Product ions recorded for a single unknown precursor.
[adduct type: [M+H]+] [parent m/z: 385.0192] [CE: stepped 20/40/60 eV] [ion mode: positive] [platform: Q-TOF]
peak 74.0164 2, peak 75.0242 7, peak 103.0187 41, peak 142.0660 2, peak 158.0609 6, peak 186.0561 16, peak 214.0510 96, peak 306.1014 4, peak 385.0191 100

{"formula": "C18H13BrN2O3", "smiles": "C=CCN1C(=O)c2ccc(C(=O)Nc3ccc(Br)cc3)cc2C1=O"}
